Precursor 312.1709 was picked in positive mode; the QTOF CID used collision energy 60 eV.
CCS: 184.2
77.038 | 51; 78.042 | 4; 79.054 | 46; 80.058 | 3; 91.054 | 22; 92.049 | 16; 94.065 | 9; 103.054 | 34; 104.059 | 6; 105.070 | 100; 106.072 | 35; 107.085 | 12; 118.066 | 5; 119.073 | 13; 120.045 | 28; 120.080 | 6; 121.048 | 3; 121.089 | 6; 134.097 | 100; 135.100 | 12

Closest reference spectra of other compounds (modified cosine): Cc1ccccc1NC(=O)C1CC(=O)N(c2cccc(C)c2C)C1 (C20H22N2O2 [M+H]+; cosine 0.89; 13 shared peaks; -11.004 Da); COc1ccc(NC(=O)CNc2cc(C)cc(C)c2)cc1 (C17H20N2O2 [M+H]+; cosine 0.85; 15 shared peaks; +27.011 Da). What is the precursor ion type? [M+H]+. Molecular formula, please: C18H21N3O2. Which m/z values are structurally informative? 77.038 = phenyl. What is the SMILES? CNC(=O)c1ccc(NC(=O)CNc2cccc(C)c2C)cc1.
